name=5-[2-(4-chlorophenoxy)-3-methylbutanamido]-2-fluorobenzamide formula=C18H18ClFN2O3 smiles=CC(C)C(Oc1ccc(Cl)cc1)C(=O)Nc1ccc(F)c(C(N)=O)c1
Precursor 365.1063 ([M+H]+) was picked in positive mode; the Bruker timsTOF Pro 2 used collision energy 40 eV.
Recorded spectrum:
223.0885:0.15
220.0777:0.10 [C12H11FNO2+]
209.1089:0.05
206.0620:0.45 [C11H9FNO2+]
195.0932:0.09
183.0576:0.06 [C10H12ClO+]
181.0415:0.46 [C10H10ClO+]
164.0150:1.00 [C8H3FNO2+]
155.0617:0.04 [C7H8FN2O+]
153.0467:0.28 [C9H10Cl+]
151.0444:0.04
141.0111:0.12
138.0357:0.19 [C7H5FNO+]
133.0403:0.38
129.0107:0.05 [C6H6ClO+]
121.0093:0.16 [C7H2FO+]
112.0563:0.04 [C6H7FN+]
110.0408:0.07 [C6H5FN+]
108.0251:0.03 [C6H3FN+]
105.0456:0.07
CCS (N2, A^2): 195.8
